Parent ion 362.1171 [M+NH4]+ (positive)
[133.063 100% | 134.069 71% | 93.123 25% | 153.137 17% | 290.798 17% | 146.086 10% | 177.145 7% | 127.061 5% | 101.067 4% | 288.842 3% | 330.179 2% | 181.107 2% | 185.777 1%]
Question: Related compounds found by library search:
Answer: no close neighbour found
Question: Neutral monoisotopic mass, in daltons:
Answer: 344.0831
Question: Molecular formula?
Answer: C17H16N2O4S
Question: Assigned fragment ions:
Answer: 133.063 C9H9O+
Question: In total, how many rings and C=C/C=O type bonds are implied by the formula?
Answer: 11
Question: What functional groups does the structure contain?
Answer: sulfonamide; benzene ring
Question: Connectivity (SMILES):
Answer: O=S(=O)(Cc1noc2ccccc12)NC1COc2ccccc2C1
Question: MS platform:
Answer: Bruker timsTOF Pro 2
Question: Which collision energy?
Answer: 20 eV
Question: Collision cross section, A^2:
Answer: 247.2
